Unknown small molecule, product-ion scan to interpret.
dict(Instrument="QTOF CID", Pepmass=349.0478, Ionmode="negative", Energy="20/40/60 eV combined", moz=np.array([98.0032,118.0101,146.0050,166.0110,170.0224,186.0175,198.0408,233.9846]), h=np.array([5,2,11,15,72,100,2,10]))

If [M-H]- is correct, the neutral compound is 349.0478 + 1.0073 = 350.0551 Da.
133 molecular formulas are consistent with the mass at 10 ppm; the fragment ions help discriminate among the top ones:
C15H11FN2O7 +0.1 ppm, 100%
C13H13F3N2O4S +0.8 ppm, 100%
C11H10N8O4S +1.4 ppm, 100%
Same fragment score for C13H13F3N2O4S and C15H11FN2O7; reported formula C13H13F3N2O4S (error +0.8 ppm, RDBE 7).
Candidate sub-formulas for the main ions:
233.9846 C8H3F3NO2S-, loss of C5H9NO2
170.0224 C8H3F3N-, loss of C5H9NO4S
98.0032 C7N-, loss of C6H12F3NO4S
Cleaved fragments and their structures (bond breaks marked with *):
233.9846 *S(=O)(=O)c1ccc(C(F)(F)F)cc1C#N
170.0224 *c1ccc(C(F)(F)F)cc1C#N
98.0032 *c1ccc(*)c(C#N)c1
Identification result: 2-[N-propyl-2-cyano-4-(trifluoromethyl)benzenesulfonamido]acetic acid (C13H13F3N2O4S) with SMILES CCCN(CC(=O)O)S(=O)(=O)c1ccc(C(F)(F)F)cc1C#N.
